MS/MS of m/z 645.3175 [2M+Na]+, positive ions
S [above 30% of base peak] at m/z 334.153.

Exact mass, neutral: 311.1634. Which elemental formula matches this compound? C18H21N3O2. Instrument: Bruker timsTOF Pro 2. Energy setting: 20 eV. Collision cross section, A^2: 238.6.
